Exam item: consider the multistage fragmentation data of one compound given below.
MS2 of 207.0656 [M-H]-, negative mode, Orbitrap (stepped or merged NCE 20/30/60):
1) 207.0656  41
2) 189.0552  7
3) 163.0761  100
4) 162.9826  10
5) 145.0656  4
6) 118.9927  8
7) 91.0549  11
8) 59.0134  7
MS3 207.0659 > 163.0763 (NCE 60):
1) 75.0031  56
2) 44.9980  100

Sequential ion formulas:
C11H11O4- -(CO2)-> C10H11O2-
{"formula": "C11H12O4", "smiles": "O=C(O)CC(Cc1ccccc1)C(=O)O", "name": "2-benzylsuccinic acid"}
